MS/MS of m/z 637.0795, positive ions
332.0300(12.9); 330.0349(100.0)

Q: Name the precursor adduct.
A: [2M+Na]+
Q: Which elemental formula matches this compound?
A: C13H13N3O2S2
Q: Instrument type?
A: Bruker timsTOF Pro 2
Q: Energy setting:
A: 20 eV
Q: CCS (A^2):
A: 225.4
